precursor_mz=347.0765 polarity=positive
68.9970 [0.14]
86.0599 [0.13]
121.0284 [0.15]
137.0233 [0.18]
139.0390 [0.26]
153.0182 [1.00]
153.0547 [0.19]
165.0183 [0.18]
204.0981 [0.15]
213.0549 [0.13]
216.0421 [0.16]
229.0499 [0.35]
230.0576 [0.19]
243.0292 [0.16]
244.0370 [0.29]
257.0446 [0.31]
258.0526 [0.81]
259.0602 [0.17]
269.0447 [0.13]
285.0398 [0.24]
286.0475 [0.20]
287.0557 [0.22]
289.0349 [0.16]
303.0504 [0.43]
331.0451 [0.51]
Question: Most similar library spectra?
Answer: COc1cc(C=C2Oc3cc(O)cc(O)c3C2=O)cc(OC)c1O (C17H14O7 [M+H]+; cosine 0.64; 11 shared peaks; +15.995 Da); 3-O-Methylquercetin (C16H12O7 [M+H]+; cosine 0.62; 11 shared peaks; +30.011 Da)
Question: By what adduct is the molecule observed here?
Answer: [M+H]+
Question: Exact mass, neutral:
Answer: 346.0689
Question: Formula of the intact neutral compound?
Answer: C17H14O8
Question: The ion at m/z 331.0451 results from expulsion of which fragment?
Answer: CH4
Question: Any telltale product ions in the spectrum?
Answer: 153.0182 = flavonoid A-ring RDA ion (1,3A+)
Question: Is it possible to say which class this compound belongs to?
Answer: Phenylpropanoids and polyketides / Flavonoids
Question: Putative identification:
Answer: Syringetin
Question: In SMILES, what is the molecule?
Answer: c1(O)c(OC)cc(-c2oc3cc(O)cc(O)c3c(=O)c2O)cc1OC
Question: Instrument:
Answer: Orbitrap ID-X
Question: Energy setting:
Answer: NCE 60%
